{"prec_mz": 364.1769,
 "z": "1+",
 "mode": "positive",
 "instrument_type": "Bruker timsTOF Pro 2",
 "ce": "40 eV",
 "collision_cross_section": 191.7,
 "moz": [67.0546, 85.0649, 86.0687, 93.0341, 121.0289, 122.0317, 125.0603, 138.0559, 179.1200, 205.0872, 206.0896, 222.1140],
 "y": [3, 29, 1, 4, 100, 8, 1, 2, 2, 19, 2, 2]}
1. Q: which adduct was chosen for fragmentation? [M+H]+
2. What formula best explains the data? C19H25NO6
3. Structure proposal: C1CC(CC(=O)O)(NC(=O)c2ccc(OCC3CCCO3)cc2)CCO1
